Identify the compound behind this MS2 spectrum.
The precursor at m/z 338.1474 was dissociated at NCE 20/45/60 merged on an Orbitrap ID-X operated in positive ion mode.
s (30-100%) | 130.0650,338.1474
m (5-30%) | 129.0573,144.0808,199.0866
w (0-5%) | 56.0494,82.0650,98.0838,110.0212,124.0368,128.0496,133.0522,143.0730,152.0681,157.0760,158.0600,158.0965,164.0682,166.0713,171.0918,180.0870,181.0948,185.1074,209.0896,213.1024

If [M+H]+ is correct, the neutral compound is 338.1474 - 1.0073 = 337.1401 Da.
Elemental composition C17H18F3N3O (-0.2 ppm, RDBE 9), picked from 22 formulas within 5 ppm.
Annotated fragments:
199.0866 C12H11N2O+, loss of C5H8F3N
185.1074 C12H13N2+, loss of C5H6F3NO
181.0948 C7H12F3N2+, loss of C10H7NO
171.0918 C11H11N2+, loss of C6H8F3NO
152.0681 C6H9F3N+, loss of C11H10N2O
130.0650 C9H8N+, loss of C8H11F3N2O
129.0573 C9H7N+, loss of C8H12F3N2O
110.0212 C3H3F3N+, loss of C14H16N2O
Formula C17H18F3N3O - structure CC1CN(C(=O)c2ccnc3ccccc23)CCN1CC(F)(F)F.
No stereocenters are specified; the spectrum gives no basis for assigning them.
